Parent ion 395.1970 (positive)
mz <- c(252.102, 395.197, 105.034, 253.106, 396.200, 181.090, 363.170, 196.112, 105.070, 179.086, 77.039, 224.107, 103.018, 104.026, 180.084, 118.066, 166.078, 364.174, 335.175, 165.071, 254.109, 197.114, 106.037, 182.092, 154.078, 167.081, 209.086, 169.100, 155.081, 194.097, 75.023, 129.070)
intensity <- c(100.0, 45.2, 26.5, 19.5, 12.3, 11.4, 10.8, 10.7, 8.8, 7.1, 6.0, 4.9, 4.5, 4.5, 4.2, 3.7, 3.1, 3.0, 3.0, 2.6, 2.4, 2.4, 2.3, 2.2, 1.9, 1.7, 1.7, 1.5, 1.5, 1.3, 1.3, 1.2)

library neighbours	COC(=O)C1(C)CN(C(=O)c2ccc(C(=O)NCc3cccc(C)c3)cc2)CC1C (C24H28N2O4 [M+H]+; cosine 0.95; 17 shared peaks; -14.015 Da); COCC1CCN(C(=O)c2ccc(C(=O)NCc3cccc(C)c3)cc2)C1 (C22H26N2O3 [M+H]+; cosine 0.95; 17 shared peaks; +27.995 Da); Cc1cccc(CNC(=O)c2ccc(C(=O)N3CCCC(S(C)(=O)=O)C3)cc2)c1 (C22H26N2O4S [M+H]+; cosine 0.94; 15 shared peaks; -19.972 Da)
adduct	[M+H]+
candidate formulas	C18H29F3N2O2S (-1.2 ppm), C23H26N2O4 (+1.2 ppm), C20H30ClF3O2 (+2.7 ppm), C15H30N4O6S (+2.8 ppm); 89 CHNOPSFCl formulas within 10 ppm
formula	C23H26N2O4
fragments	252.102 C16H14NO2+; 181.090 C13H11N+; 105.034 C7H5O+
groups	ester; amide; methoxy; benzene ring; piperidine
smiles	COC(=O)C1CCCN(C(=O)c2ccc(C(=O)NCc3cccc(C)c3)cc2)C1
instrument	Bruker timsTOF Pro 2
collision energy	stepped 20/40/60 eV
ccs	210.4
